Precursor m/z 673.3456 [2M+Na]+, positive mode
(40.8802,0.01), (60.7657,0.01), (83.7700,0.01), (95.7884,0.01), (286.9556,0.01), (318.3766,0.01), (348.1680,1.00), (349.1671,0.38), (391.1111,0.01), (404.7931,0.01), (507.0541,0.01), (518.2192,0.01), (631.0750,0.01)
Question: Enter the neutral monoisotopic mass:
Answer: 325.1790
Question: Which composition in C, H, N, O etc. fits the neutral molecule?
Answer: C19H23N3O2
Question: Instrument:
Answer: Bruker timsTOF Pro 2
Question: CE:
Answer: 40 eV
Question: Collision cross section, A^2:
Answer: 258.2
